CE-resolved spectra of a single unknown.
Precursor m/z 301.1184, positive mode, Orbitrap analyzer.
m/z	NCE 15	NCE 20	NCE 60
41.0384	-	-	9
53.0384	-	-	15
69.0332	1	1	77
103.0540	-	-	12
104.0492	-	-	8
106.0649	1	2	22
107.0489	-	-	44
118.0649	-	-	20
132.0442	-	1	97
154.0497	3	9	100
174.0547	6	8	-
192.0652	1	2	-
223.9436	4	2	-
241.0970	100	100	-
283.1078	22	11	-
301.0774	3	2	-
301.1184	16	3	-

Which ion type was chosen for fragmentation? [M+H]+. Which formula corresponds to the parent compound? C16H16N2O4. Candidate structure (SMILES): O=C(O)CCc1ccc(NC(=O)c2cc(C3CC3)on2)cc1. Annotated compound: 3-[4-(5-cyclopropyl-1,2-oxazole-3-amido)phenyl]propanoic acid.
